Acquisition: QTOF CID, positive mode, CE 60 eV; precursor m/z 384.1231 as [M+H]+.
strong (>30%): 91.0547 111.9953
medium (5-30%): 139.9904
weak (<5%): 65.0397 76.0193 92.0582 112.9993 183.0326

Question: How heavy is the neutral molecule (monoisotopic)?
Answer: 383.1149
Question: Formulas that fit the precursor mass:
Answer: C19H18ClN5O2 (+2.4 ppm), C9H25Cl2FN7O2P (-2.7 ppm), C13H19F2N3O8 (+4.7 ppm); 131 CHNOPSFCl formulas within 10 ppm
Question: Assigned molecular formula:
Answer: C19H18ClN5O2
Question: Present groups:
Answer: amide, benzene ring, pyridine, morpholine, aryl chloride
Question: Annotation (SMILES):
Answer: O=C(c1cncc(Cl)c1)N1CCOCC1c1ncn(Cc2ccccc2)n1
